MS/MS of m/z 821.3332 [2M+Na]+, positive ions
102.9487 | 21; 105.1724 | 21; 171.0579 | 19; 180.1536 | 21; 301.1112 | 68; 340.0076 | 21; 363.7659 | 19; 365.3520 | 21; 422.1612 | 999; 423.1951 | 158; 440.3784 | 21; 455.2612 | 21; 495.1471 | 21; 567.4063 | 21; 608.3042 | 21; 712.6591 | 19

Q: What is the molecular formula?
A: C20H25N5O2S
Q: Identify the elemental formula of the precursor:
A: C40H50N10NaO4S2+
Q: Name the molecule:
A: 2-{4-[2-(pyridin-2-yl)-1,3-thiazole-5-carbonyl]piperazin-1-yl}-1-(pyrrolidin-1-yl)propan-1-one
Q: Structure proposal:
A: CC(C(=O)N1CCCC1)N1CCN(C(=O)c2cnc(-c3ccccn3)s2)CC1
Q: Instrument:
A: Bruker timsTOF Pro 2
Q: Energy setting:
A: stepped 20/40/60 eV
Q: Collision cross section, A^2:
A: 221.4
